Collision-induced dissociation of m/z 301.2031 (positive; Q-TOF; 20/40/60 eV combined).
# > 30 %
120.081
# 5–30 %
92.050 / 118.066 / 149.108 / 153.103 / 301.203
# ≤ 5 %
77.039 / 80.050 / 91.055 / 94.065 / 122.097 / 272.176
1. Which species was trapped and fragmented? [M+H]+
2. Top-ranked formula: C17H24N4O
3. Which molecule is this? [1-(4-methylpyridin-3-yl)ethyl]({[(2R,3S)-2-(1H-pyrazol-4-yl)oxan-3-yl]methyl})amine
4. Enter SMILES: Cc1ccncc1C(C)NCC1CCCOC1c1cn[nH]c1
